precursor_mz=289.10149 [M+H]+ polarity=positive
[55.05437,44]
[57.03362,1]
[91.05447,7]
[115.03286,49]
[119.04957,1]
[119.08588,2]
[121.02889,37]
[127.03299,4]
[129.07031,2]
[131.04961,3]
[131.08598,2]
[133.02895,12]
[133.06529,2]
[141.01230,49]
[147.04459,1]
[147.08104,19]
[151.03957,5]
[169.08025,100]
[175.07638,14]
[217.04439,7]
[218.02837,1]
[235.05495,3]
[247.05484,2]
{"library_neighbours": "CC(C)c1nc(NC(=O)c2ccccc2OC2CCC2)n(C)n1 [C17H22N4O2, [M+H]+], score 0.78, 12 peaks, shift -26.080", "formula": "C15H16N2O2S", "rdbe": "9", "smiles": "Cc1cnc(NC(=O)c2ccccc2OCC2CC2)s1", "instrument": "Orbitrap ID-X", "collision_energy": "NCE 30%"}
